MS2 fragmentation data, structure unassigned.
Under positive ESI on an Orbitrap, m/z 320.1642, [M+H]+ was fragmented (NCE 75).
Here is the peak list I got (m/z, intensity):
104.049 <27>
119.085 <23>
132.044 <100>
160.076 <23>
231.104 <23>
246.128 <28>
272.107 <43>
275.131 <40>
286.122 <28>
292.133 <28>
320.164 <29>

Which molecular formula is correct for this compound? C21H21NO2
Resolved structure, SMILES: Cc1cc(C)c(-c2c(O)c3cccc4c3n(c2=O)CCC4)c(C)c1
